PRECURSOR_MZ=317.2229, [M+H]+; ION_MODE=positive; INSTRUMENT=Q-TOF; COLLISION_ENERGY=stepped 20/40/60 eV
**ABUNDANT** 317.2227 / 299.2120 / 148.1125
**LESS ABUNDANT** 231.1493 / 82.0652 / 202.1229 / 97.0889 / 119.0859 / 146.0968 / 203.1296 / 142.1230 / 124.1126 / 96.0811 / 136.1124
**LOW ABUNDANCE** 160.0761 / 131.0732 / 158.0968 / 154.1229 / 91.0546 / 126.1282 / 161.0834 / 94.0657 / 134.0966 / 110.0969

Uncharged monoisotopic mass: 316.2151. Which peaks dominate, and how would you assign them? 299.2120 C19H27N2O+, 231.1493 C14H19N2O+, 202.1229 C13H16NO+, 148.1125 C10H14N+, 82.0652 C5H8N+. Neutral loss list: H2O (water) to 299.2120. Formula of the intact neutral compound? C19H28N2O2. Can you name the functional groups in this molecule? lactam, alcohol, tertiary amine, benzene ring, piperidine. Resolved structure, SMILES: Cc1cc(C)c(N2CCC(N3CCC(O)C(C)C3)C2=O)c(C)c1.
